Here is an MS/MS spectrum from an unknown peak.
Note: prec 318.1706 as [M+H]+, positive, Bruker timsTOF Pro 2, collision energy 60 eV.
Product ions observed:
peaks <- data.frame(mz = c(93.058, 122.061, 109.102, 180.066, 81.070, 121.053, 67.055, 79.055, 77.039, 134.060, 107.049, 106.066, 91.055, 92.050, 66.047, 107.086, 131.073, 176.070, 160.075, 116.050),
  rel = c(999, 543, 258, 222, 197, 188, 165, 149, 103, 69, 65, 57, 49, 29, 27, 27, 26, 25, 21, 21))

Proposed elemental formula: C18H23NO4. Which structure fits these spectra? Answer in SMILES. c1(NC(=O)C2(C)CC=C(C)CC2)ccc(OCC(=O)O)cc1C.
